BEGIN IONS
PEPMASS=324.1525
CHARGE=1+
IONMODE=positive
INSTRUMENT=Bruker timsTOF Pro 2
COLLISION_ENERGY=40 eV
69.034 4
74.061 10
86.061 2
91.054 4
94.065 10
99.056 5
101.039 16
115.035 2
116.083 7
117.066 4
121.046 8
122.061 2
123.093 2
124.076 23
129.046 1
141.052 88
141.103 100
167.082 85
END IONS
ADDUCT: [M+H]+
DIAGNOSTIC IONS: 91.054 = benzyl/tropylium
FORMULA: C16H19F2N3O2
RDBE: 8
SMILES: CC(NC(=O)N1CC(NC(=O)C2CC2)C1)c1cccc(F)c1F
